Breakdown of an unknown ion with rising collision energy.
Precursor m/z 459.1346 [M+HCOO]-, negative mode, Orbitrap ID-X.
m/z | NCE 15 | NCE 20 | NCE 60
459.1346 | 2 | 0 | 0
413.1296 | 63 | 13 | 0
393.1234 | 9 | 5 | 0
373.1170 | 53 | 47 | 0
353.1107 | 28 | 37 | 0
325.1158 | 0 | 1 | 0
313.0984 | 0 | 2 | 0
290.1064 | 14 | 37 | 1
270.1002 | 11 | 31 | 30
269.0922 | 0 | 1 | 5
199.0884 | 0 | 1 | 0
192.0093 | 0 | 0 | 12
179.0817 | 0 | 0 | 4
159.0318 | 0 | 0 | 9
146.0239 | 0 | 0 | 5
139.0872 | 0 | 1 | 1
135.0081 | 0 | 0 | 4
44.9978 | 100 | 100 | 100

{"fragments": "413.1296 C17H19F6N2O3-, 373.1170 C17H17F4N2O3-, 353.1107 C17H16F3N2O3-", "formula": "C17H20F6N2O3", "smiles": "C1CCC(CNC(=O)c2cc(OCC(F)(F)F)ccc2OCC(F)(F)F)NC1", "name": "flecainide"}
